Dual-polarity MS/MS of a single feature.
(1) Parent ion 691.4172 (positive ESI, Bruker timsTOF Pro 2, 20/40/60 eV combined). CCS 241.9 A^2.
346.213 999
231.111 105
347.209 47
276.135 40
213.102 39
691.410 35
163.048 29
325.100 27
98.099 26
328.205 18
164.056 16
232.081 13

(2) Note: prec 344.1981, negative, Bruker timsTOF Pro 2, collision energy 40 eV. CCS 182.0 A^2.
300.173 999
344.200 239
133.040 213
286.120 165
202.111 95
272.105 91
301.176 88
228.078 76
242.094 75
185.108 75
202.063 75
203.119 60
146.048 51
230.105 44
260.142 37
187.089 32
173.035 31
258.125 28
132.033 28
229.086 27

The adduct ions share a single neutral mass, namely 345.2050 from 691.4172 as [2M+H]+, 345.2054 from 344.1981 as [M-H]-.
Question: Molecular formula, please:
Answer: C19H27N3O3
Question: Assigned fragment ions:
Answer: from the [M-H]- precursor, 300.173 C17H22N3O2-, 286.120 C15H16N3O3-, 272.105 C14H14N3O3-, 202.111 C12H14N2O-, 133.040 C7H5N2O-
Question: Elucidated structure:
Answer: C1C(O)CC1CN(C)C(=O)c1cccc2[nH]c(=O)n(CC(C)(C)C)c12
